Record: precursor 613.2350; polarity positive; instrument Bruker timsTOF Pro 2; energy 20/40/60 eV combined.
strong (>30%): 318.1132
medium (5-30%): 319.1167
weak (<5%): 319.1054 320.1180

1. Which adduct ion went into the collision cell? [2M+Na]+
2. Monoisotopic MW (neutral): 295.1220
3. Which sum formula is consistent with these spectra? C15H18FNO4
